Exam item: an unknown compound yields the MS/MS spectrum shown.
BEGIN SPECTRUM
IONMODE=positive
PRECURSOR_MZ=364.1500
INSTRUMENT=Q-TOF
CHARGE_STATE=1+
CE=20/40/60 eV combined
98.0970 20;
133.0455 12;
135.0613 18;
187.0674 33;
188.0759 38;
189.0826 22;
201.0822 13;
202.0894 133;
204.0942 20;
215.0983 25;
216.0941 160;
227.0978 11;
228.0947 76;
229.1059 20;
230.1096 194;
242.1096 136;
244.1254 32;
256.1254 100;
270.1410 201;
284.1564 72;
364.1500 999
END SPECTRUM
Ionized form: [M+H]+. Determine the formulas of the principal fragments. 270.1410 C16H17FN3+, 256.1254 C15H15FN3+, 242.1096 C14H13FN3+, 230.1096 C13H13FN3+, 216.0941 C12H11FN3+. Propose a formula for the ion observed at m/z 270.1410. C16H17FN3+. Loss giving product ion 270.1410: C2H6O2S. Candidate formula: C18H22FN3O2S. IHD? 9. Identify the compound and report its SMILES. Cc1cnc(N2CCCC(CS(C)(=O)=O)C2)nc1-c1ccccc1F.
